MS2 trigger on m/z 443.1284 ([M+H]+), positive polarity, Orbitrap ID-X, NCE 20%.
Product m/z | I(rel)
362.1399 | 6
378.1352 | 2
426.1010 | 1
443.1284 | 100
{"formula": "C23H18N6O2S", "groups": "aniline nitrogen, sulfonamide, benzene ring, imidazole, pyrimidine", "smiles": "NS(=O)(=O)c1ccc(Nc2nc(-c3cccc(-c4ccccc4)c3)c3[nH]cnc3n2)cc1", "name": "CDK2 inhibitor 73"}
